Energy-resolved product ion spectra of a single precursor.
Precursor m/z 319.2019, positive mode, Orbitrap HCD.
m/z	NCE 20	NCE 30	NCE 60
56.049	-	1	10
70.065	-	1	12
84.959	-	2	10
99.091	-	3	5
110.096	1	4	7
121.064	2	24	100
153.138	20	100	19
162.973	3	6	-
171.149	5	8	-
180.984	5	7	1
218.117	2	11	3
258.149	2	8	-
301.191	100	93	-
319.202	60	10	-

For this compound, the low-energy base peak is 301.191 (C18H25N2O2+) and the high-energy base peak is 121.064 (C8H9O+).
{"adduct": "[M+H]+", "fragments": "301.191 C18H25N2O2+, 218.117 C13H16NO2+, 153.138 C9H17N2+, 121.064 C8H9O+, 70.065 C4H8N+", "formula": "C18H26N2O3", "smiles": "COc1ccc(CC(=O)N2CCN(CC(O)C3CC3)CC2)cc1"}
